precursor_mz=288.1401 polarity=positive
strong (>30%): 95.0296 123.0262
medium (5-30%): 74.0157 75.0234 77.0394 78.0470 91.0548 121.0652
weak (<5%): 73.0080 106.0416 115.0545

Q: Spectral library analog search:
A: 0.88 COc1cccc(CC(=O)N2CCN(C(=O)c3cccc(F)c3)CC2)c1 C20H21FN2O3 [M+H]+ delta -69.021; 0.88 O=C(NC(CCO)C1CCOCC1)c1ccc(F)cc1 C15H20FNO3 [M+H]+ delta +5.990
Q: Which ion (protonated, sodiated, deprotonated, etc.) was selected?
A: [M+H]+
Q: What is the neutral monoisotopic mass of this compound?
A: 287.1322
Q: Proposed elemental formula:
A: C17H18FNO2
Q: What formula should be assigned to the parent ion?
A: C17H19FNO2+
Q: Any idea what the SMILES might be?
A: COc1ccc(CCCNC(=O)c2ccc(F)cc2)cc1
Q: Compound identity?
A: 4-fluoro-N-[3-(4-methoxyphenyl)propyl]benzamide
Q: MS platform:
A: Bruker timsTOF Pro 2
Q: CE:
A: 60 eV
Q: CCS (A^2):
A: 160.0
